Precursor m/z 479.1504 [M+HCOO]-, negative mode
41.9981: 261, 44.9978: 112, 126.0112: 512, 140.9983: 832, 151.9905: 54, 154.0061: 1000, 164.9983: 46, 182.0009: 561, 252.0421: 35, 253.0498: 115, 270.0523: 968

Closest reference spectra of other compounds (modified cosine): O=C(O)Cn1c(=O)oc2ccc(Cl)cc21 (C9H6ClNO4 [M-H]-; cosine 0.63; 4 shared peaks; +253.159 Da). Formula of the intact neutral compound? C21H24ClFN4O3. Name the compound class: Benzenoids > Benzene and substituted derivatives > N-phenylureas. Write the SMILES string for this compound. c1cc(OCC(=O)N2CCN(Cc3ccc(F)cc3)CC2C)c(NC(N)=O)cc1Cl. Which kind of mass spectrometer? Orbitrap ID-X. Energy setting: 60% (normalized).
